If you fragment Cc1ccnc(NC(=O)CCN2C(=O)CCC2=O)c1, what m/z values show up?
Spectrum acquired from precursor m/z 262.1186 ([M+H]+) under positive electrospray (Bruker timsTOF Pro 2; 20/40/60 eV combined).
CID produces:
|mass|RA [%]|annotation|
|---:|---:|---:|
|92.0500|48|C6H6N+|
|109.0764|100|C6H9N2+|
|112.0396|5|C5H6NO2+|
|126.0553|11|C6H8NO2+|
|145.0764|14|C9H9N2+|
|154.0503|79|C7H8NO3+|
|163.0870|24|C9H11N2O+|
|262.1193|48|C13H16N3O3+|
